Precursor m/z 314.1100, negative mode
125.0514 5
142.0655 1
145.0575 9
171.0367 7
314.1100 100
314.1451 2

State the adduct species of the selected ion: [M-H]-. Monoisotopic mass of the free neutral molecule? 315.1183. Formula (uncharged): C17H15F2N3O. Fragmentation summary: 145.0575 C6H7F2N2-; 125.0514 C6H6FN2-. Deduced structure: Cc1cc(C(F)F)nn1CC(=O)Nc1cccc2ccccc12. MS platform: Orbitrap ID-X. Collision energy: 20% (normalized).
